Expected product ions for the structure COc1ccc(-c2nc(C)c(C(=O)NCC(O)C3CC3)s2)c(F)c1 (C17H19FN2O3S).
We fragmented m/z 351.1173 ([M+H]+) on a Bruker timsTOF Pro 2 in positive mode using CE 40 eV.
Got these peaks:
[
152.0512:22
169.0122:100
181.0360:8 = C9H8FNS+
209.0309:21 = C10H8FNOS+
222.0390:25 = C11H9FNOS+
224.0550:41 = C11H11FNOS+
250.0338:37 = C12H9FNO2S+
252.0386:4
267.0610:19 = C12H12FN2O2S+
333.1078:9 = C17H18FN2O2S+
351.1178:4 = C17H20FN2O3S+
]
